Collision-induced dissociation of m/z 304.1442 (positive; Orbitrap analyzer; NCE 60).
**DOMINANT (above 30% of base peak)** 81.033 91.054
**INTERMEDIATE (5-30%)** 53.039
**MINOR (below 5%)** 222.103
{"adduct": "[M+H]+", "candidate_formulas": "C19H17N3O (-0.8 ppm), C9H23F2N5S2 (+2.1 ppm), C16H18FN3O2 (-4.6 ppm); 15 CHNOPSFCl formulas within 5 ppm", "formula": "C19H17N3O", "precursor_ion": "C19H18N3O+", "smiles": "c1ccc(Cn2c(NCc3ccco3)nc3ccccc32)cc1"}
